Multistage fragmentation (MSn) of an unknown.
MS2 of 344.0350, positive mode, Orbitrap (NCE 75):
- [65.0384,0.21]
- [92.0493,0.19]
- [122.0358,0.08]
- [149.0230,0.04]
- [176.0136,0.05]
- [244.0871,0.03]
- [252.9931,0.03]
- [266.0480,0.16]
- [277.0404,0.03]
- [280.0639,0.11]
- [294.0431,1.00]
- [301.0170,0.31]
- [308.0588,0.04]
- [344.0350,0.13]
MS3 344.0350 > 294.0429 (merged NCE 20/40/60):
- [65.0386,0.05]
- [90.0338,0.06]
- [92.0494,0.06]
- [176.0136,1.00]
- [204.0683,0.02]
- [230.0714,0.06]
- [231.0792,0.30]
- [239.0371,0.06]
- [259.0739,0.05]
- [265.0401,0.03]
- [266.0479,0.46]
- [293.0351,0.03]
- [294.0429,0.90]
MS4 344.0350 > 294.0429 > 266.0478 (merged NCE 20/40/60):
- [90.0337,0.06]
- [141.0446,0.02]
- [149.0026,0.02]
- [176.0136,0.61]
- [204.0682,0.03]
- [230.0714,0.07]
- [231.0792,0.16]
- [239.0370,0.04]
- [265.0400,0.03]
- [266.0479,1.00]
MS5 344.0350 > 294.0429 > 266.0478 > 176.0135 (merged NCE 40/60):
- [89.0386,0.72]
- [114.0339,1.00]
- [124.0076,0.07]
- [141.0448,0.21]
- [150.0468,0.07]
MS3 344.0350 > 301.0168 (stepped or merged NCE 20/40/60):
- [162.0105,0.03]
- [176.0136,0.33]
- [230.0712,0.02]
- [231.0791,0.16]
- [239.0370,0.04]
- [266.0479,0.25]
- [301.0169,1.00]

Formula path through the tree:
C17H12Cl2N3O+ -(CH3Cl)-> C16H9ClN3O+ -(CO)-> C15H9ClN3+
1. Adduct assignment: [M+H]+
2. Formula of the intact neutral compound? C17H11Cl2N3O
3. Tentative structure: c1(-c2nc3ccccc3[nH]2)c(Cl)c2cc(Cl)ccc2n(C)c1=O
